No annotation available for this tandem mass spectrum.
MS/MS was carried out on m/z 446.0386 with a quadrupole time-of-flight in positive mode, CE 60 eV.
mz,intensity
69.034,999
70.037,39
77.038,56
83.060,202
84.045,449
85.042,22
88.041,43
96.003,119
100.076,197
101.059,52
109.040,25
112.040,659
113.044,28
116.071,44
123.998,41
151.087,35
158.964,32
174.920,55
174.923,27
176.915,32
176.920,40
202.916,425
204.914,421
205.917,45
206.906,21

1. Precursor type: [M+H]+
2. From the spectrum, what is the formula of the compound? C16H20BrN3O5S
3. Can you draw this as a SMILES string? COC(=O)NCCCc1nc(C(C)(C)S(=O)(=O)c2ccc(Br)cc2)no1
